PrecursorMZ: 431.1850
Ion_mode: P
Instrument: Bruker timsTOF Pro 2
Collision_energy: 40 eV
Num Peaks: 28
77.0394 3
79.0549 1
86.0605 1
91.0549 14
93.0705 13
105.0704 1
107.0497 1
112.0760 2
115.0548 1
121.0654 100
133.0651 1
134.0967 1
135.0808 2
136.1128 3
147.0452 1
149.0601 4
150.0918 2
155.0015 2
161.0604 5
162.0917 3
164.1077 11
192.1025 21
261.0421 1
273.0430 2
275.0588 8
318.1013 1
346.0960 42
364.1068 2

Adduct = [M+H]+
Formula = C22H27ClN4O3
Rdbe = 11
Groups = amide, aniline nitrogen, benzene ring, pyridine, piperidine, aryl chloride
Smiles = c1c(C(=O)N2CCCCC2)cnc(NCc2cccc(OCC(=O)N(C)C)c2)c1Cl
